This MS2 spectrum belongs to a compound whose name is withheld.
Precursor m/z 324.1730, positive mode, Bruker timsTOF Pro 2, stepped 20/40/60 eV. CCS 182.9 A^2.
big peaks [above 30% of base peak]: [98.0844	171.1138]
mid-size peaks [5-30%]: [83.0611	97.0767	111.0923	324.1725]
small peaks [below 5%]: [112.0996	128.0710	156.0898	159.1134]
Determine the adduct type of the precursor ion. [M+H]+
Monoisotopic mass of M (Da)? 323.1645
What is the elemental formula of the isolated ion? C16H23FN3O3+
Major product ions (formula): 171.1138 C8H15N2O2+; 156.0898 C7H12N2O2+; 128.0710 C6H10NO2+; 112.0996 C6H12N2+; 111.0923 C6H11N2+; 98.0844 C5H10N2+; 97.0767 C5H9N2+; 83.0611 C4H7N2+
Assignment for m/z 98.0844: C5H10N2+
Which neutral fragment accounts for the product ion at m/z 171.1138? C8H8FNO
What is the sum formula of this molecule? C16H22FN3O3
Degrees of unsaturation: 7
Groups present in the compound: ester, amide, methoxy, tertiary amine, benzene ring, piperazine, aryl fluoride
Suggested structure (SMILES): COC(=O)CN1CCN(CCC(=O)Nc2cccc(F)c2)CC1
